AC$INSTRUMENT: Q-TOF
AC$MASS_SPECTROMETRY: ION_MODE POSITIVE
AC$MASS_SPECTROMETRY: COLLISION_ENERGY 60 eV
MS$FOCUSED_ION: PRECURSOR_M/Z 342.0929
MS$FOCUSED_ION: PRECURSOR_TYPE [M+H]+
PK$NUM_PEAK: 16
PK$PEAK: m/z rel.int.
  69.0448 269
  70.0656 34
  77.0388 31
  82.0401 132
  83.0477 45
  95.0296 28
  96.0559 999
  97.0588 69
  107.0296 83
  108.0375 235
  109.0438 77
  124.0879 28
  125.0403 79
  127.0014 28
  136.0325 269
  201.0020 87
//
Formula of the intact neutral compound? C14H16FN3O4S. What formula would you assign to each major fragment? 201.0020 C8H6FO3S+, 125.0403 C7H6FO+, 108.0375 C7H5F+, 107.0296 C7H4F+, 96.0559 C4H6N3+, 82.0401 C3H4N3+, 77.0388 C6H5+, 69.0448 C3H5N2+. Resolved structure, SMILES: N(c1cnn(CCC)c1)S(=O)(=O)c1cc(C(=O)O)cc(F)c1C.
